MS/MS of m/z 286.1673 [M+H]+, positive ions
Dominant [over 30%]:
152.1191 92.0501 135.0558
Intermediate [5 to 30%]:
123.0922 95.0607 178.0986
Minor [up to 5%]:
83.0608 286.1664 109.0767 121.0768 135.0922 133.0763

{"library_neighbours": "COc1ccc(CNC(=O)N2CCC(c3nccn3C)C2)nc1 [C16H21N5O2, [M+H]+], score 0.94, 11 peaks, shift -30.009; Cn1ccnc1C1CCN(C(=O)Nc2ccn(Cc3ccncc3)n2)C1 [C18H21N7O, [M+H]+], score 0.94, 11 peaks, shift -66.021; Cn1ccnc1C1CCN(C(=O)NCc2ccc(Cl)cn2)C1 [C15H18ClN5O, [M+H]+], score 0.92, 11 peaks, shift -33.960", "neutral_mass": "285.1590", "candidate_formulas": "C13H24N3O2P (-2.1 ppm), C15H19N5O (+3.7 ppm), C9H21F2N5O3 (-4.3 ppm), C11H25ClFN3O2 (-6.7 ppm), C12H25F2NO2S (+9.2 ppm); 14 CHNOPSFCl formulas within 10 ppm", "formula": "C15H19N5O", "fragments": "152.1191 C8H14N3+, 135.0558 C7H7N2O+, 123.0922 C7H11N2+, 95.0607 C5H7N2+, 92.0501 C6H6N+", "rdbe": "9", "name": "3-(1-methyl-1H-imidazol-2-yl)-N-[(pyridin-2-yl)methyl]pyrrolidine-1-carboxamide", "smiles": "Cn1ccnc1C1CCN(C(=O)NCc2ccccn2)C1", "instrument": "Bruker timsTOF Pro 2", "collision_energy": "stepped 20/40/60 eV"}
